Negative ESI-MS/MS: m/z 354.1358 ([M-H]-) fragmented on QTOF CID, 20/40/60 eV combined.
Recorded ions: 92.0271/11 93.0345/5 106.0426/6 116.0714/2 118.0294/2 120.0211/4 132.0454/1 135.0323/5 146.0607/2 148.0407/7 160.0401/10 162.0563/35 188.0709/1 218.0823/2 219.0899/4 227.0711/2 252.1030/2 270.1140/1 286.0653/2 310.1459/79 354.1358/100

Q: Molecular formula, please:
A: C20H21NO5
Q: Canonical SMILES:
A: O=C(c1ccc(OCc2ccccc2)cc1)N1CCOCC1CC(=O)O
